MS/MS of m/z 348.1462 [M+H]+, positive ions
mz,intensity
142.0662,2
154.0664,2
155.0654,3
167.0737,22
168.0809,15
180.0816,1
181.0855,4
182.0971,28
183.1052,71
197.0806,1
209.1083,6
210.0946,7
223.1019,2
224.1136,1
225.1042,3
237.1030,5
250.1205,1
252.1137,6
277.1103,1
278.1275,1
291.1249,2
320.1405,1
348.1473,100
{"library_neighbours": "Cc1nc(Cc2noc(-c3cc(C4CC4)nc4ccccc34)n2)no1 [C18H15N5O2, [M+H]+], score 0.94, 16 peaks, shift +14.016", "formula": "C19H17N5O2", "rdbe": "14", "groups": "benzene ring, pyridine", "smiles": "o1nc(Cc2noc(-c3cc(C4CC4)nc4ccc(C)cc34)n2)nc1C", "instrument": "Bruker timsTOF Pro 2", "collision_energy": "20/40/60 eV combined", "ccs": "189.5"}
